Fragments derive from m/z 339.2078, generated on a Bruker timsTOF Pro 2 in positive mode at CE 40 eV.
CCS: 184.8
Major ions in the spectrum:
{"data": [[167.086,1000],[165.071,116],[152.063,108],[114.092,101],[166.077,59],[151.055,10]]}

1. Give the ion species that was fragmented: [M+H]+
2. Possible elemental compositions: C21H26N2O2 (+3.2 ppm), C16H32FO4P (-5.0 ppm), C17H32ClFO3 (-5.6 ppm), C18H27F5 (-8.2 ppm); 28 CHNOPSFCl formulas within 10 ppm
3. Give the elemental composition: C21H26N2O2
4. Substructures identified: amide; alcohol; tertiary amine; benzene ring; pyrrolidine
5. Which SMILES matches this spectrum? CC1CC(O)CN1CC(=O)N(C)C(c1ccccc1)c1ccccc1
6. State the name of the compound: N-(diphenylmethyl)-2-(4-hydroxy-2-methylpyrrolidin-1-yl)-N-methylacetamide
